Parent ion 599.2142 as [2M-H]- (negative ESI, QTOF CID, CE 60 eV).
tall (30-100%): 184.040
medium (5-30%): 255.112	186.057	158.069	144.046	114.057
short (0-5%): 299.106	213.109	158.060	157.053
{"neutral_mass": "300.1110", "formula": "C16H16N2O4", "smiles": "O=C(O)C1CCCN1C(=O)Cn1ccc(=O)c2ccccc21"}
